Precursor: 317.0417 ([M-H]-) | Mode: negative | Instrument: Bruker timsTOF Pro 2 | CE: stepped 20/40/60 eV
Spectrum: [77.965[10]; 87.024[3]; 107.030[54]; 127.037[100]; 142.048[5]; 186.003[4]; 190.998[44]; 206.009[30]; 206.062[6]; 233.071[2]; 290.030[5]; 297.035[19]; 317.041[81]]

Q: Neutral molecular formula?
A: C12H12F2N2O4S
Q: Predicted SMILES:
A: Cc1cc(F)c(S(=O)(=O)NC2CCC(=O)NC2=O)cc1F
